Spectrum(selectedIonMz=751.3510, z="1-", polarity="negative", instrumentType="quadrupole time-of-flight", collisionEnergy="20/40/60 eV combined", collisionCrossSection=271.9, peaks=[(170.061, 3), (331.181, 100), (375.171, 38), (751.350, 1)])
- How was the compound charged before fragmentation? [2M-H]-
- What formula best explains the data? C23H24N2O3
- What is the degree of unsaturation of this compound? 13
- Which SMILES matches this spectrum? Cc1cccc2[nH]cc(CC(=O)N3CCC(C(=O)O)(c4ccccc4)CC3)c12
